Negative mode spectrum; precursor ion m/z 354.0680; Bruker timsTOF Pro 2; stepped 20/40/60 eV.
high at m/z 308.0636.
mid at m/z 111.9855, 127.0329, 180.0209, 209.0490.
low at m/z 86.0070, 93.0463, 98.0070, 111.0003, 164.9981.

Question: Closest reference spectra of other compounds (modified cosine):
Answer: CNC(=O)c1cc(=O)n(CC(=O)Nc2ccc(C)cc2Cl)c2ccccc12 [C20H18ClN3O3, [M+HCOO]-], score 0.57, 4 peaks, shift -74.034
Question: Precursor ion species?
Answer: [M+HCOO]-
Question: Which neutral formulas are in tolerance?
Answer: C12H18ClFNO3P (+0.4 ppm), C14H16ClN3OS (-1.5 ppm), C11H19NO5S2 (-2.2 ppm), C13H21Cl2NOS (-7.4 ppm); 59 CHNOPSFCl formulas within 10 ppm
Question: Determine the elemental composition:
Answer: C14H16ClN3OS
Question: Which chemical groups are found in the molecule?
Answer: urea, benzene ring, thiazole, aryl chloride
Question: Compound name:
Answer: 1-[(1S)-1-(4-chlorophenyl)ethyl]-3-[(2-methyl-1,3-thiazol-5-yl)methyl]urea
Question: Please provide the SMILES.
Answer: Cc1ncc(CNC(=O)NC(C)c2ccc(Cl)cc2)s1
